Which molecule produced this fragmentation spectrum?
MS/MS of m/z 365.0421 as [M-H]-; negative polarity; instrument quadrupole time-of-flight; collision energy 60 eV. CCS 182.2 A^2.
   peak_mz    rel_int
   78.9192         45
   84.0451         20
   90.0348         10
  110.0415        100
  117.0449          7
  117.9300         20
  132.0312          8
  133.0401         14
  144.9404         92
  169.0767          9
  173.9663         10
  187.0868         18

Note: [M-H]- assumed; M = 365.0421 + 1.0073 = 366.0494 Da.
Allowing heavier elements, C15H16BrFN4O fits at +0.6 ppm (RDBE 9).
Main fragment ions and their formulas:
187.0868 C11H11N2O-, loss of C4H4BrFN2
144.9404 C3H2BrN2-, loss of C12H13FN2O
133.0401 C7H5N2O-, loss of C8H10BrFN2
110.0415 C6H5FN-, loss of C9H10BrN3O
90.0348 C6H4N-, loss of C9H11BrFN3O
84.0451 C4H6NO-, loss of C11H9BrFN3
78.9192 Br-, loss of C15H15FN4O; bromide
Putative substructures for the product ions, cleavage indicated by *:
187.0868 *NC(=O)C1CCN(c2ccccc2*)C1
144.9404 *c1[nH]ncc1Br
110.0415 *N(*)c1ccccc1F
Result: N-[(4-bromo-1H-pyrazol-5-yl)methyl]-1-(2-fluorophenyl)pyrrolidine-3-carboxamide | C15H16BrFN4O | O=C(NCc1[nH]ncc1Br)C1CCN(c2ccccc2F)C1
